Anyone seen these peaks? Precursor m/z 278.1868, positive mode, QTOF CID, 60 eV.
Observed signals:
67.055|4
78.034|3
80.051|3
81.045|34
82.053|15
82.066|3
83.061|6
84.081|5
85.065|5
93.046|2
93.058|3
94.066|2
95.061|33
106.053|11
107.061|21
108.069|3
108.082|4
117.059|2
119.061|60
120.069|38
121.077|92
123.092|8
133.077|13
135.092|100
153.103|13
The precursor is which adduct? [M+H]+
Mass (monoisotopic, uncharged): 277.1790
Precursor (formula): C15H24N3O2+
Peak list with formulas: 135.092 C8H11N2+, 121.077 C7H9N2+, 119.061 C7H7N2+
Q: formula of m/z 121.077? C7H9N2+
Name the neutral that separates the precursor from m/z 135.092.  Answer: C7H13NO2
What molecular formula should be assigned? C15H23N3O2
Compute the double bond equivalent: 6
Functional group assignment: amide; imidazole
SMILES: n12ccnc1CCC(CN(C)C(=O)C1CCCOC1)C2
